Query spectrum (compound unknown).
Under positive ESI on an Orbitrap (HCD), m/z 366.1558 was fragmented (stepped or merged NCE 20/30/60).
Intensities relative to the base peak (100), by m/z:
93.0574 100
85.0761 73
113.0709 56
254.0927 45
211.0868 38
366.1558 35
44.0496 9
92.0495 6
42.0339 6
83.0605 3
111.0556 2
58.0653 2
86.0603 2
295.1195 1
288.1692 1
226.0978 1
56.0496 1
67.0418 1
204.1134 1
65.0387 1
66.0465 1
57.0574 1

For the [M+H]+ case the neutral comes to 366.1558 - 1.0073 = 365.1485 Da.
Of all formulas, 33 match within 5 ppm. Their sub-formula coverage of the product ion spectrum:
C19H19N5O3 -0.7 ppm, 100%
C10H21FN9O3P -1.0 ppm, 100%
C14H20ClN9O +1.6 ppm, 100%
C13H20N9O2P +2.1 ppm, 100%
Result: C19H19N5O3 (-0.7 ppm, RDBE 13). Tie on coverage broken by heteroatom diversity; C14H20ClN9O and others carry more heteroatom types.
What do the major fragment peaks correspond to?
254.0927 C14H12N3O2+, loss of C5H8N2O
113.0709 C5H9N2O+, loss of C14H11N3O2
93.0574 C6H7N+, loss of C13H13N4O3
92.0495 C6H6N+, loss of C13H14N4O3
85.0761 C4H9N2+, loss of C15H11N3O3
44.0496 C2H6N+, loss of C17H14N4O3
42.0339 C2H4N+, loss of C17H16N4O3
Candidate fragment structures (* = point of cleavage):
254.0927 *c1nc(-c2cccc(OCc3cccnc3)c2)no1
113.0709 *C1CN(C)C(=O)CN1
93.0574 *Cc1cccnc1
92.0495 *Cc1cccnc1
Formula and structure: C19H19N5O3; CN1CC(c2nc(-c3cccc(OCc4cccnc4)c3)no2)NCC1=O
